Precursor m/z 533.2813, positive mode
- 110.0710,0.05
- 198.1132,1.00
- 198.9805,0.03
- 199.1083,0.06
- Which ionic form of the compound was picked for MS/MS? [2M+H]+
- Empirical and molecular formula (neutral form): C12H18N4O3
- What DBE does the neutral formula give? 6
- Structure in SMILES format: O=C(O)C1CCCCN1C(=O)CCCn1cncn1
- Which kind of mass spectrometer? Bruker timsTOF Pro 2
- Which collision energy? 60 eV
- Collision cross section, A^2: 216.9
